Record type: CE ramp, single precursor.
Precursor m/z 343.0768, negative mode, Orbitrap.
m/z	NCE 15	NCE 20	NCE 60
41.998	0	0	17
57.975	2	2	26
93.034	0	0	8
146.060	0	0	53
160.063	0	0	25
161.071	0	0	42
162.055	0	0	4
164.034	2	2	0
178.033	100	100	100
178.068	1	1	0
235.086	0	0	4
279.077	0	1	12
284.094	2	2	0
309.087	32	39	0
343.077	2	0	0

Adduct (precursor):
[M-H]-
Neutral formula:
C17H16N2O4S
Compound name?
N-[(2-hydroxy-3,5-dimethylphenyl)carbamothioyl]-1,3-benzodioxole-5-carboxamide
Give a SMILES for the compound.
S=C(NC(=O)c1ccc2c(c1)OCO2)Nc1cc(C)cc(C)c1O
